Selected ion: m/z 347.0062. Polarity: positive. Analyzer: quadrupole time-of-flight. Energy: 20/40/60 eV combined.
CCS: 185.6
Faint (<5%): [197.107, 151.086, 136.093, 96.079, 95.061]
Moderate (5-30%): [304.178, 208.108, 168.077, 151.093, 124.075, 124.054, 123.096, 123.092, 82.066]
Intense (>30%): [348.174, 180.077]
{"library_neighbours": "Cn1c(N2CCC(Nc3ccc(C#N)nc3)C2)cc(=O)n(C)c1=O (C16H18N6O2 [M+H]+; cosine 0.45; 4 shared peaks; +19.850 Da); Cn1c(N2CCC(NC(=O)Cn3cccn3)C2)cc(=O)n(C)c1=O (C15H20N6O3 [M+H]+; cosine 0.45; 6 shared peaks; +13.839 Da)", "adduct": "[M+H]+", "formula": "C12H15BrN2O3S", "fragments": "95.061 C5H7N2+; 82.066 C5H8N+", "rdbe": "6", "smiles": "c1(Br)ccc(S(C)(=O)=O)cc1C(=O)N1CCC(N)C1"}
